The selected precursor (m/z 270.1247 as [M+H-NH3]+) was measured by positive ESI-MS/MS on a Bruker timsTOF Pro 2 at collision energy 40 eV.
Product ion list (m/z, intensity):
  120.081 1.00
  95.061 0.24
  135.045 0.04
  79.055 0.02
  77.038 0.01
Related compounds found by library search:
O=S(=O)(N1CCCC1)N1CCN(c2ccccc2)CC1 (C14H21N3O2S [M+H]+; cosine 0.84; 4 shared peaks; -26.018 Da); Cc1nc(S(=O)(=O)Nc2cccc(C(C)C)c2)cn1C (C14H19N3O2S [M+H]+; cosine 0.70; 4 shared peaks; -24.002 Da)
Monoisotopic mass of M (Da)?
286.1430
Predicted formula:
C15H18N4O2
Interpreted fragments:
120.081 C8H10N+, 95.061 C5H7N2+
So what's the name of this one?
2-[2-(1-methyl-1H-pyrazol-4-yl)acetamido]-2-phenylpropanamide
Structure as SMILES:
Cn1cc(CC(=O)NC(C)(C(N)=O)c2ccccc2)cn1
